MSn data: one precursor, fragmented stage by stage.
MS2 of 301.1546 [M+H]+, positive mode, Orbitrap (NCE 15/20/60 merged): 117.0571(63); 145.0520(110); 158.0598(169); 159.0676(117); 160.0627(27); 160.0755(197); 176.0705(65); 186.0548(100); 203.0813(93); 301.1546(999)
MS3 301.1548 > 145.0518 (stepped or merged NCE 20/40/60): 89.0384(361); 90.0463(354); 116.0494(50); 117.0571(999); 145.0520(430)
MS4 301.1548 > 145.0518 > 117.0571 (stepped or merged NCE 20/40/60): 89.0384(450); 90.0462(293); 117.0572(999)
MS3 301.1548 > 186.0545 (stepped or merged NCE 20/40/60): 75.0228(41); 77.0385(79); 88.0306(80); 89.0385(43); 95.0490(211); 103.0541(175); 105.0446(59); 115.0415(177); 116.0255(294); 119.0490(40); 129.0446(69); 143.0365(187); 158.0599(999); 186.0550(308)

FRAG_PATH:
C17H21N2O3+ -(C8H14NO2)-> C9H7NO+ -(CO)-> C8H7N+
C17H21N2O3+ -(C6H13NO)-> C11H8NO2+
{"formula": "C17H20N2O3", "smiles": "O1CCC(CNC(=O)c2ccnc3ccc(OC)cc23)CC1"}
